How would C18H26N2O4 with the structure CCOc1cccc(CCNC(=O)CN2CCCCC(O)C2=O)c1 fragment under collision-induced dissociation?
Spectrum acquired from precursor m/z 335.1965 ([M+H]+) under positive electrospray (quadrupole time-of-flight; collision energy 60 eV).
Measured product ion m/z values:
strong	70.0662, 85.0656, 114.0918
medium	67.0551, 96.0813
weak	86.0969, 121.0651, 142.0872, 170.0809
